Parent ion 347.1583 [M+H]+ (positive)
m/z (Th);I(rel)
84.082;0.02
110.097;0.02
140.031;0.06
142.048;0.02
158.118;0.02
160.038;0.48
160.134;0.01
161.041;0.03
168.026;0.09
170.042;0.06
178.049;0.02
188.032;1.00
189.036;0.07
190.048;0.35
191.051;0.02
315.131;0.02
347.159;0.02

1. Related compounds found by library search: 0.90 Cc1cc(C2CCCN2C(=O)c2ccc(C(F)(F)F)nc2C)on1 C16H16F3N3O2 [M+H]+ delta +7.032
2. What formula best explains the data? C16H21F3N2O3
3. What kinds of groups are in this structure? amide; methoxy; pyridine; morpholine; trifluoromethyl
4. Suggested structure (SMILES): COCC1CN(C(=O)c2ccc(C(F)(F)F)nc2C)CC(C)(C)O1
5. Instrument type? Bruker timsTOF Pro 2
6. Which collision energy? 40 eV
7. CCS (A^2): 178.9
